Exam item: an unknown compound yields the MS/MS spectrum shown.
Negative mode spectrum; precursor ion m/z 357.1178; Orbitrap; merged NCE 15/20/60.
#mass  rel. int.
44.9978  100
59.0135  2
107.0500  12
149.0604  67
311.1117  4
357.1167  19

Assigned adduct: [M+HCOO]-. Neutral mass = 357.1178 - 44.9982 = 312.1196 Da.
Considering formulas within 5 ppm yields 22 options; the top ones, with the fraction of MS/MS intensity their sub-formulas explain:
C12H12N10O +0.1 ppm, 100%
C12H20N6S2 +1.6 ppm, 100%
C17H14F2N4 +3.0 ppm, 100%
C15H20O7 -4.2 ppm, 100%
Candidate C15H20O7 preferred (-4.2 ppm, RDBE 6); candidates such as C12H12N10O achieve the same coverage only with more heteroatom kinds.
Consistent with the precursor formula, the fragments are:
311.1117 C15H19O7-, loss of formic acid from the adduct (CH2O2)
149.0604 C9H9O2-, loss of C7H12O7
107.0500 C7H7O-, loss of C9H14O8
44.9978 CHO2-, loss of C15H20O7
Chemical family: Organooxygen compounds / Carbohydrates and carbohydrate conjugates
Pretty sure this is Juniperoside III, C15H20O7, SMILES CC(=O)c1c(C)cccc1OC1OC(CO)C(O)C(O)C1O.
